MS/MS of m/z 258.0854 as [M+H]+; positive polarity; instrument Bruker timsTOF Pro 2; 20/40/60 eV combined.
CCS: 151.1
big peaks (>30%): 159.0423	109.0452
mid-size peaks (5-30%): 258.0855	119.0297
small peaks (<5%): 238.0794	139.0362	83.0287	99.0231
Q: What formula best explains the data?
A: C11H10F3N3O
Q: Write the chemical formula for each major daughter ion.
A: 238.0794 C11H10F2N3O+; 159.0423 C8H6F3+; 119.0297 C8H4F+; 109.0452 C7H6F+
Q: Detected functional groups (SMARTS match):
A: benzene ring, trifluoromethyl
Q: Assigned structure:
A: Cc1noc(NCc2cccc(C(F)(F)F)c2)n1
